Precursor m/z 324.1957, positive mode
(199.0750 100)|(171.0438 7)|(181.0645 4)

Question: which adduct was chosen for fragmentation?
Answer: [M+H]+
Question: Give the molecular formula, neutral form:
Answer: C21H25NO2
Question: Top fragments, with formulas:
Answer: 199.0750 C13H11O2+, 181.0645 C13H9O+, 171.0438 C11H7O2+
Question: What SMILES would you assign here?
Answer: CCOc1ccc2ccccc2c1C(=O)NCCC1=CCCCC1
Question: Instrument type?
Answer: Orbitrap ID-X
Question: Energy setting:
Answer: 30% (normalized)
